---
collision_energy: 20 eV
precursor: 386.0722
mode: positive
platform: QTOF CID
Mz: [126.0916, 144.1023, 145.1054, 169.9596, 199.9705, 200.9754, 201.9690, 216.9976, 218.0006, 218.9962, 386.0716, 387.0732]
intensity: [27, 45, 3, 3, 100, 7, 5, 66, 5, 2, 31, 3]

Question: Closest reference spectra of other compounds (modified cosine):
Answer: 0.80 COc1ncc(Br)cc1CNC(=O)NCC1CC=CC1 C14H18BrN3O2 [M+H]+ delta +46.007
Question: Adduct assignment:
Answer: [M+H]+
Question: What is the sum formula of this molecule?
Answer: C15H20BrN3O4
Question: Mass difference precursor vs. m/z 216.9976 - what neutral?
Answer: C8H11NO3
Question: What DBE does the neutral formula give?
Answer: 7
Question: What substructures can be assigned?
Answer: carboxylic acid, methoxy, urea, pyridine, aryl bromide
Question: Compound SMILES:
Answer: COc1ncc(Br)cc1CNC(=O)NC1CCC(C(=O)O)CC1
